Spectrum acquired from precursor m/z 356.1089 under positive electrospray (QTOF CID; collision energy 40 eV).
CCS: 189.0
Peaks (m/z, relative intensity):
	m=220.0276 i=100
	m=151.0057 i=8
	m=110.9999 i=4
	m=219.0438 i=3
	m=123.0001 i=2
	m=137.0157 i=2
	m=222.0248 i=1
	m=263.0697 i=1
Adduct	[M+H]+
Formula	C15H16ClF2N5O
Smiles	Cc1nn(-c2cccc(Cl)c2)nc1C(=O)N1CCNCC1C(F)F
